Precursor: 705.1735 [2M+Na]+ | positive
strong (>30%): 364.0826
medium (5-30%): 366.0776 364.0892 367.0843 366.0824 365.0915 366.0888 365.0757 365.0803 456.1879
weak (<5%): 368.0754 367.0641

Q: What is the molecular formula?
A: C18H16ClN3O2
Q: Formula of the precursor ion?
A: C36H32Cl2N6NaO4+
Q: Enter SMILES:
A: Cc1ccc(C)c(NC(=O)Cn2cnc3cc(Cl)ccc3c2=O)c1
Q: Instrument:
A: Bruker timsTOF Pro 2
Q: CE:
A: 40 eV
Q: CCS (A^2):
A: 254.7
